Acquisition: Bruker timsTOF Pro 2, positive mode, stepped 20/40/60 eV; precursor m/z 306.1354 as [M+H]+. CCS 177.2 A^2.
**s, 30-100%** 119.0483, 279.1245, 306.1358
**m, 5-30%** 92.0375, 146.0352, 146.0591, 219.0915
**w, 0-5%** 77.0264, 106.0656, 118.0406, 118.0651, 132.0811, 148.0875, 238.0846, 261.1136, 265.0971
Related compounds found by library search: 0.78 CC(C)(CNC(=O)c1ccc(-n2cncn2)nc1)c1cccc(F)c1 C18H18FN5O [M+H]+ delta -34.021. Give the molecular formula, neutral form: C17H15N5O. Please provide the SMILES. C=CCN(C(=O)c1ccnc(-n2cncn2)c1)c1ccccc1.
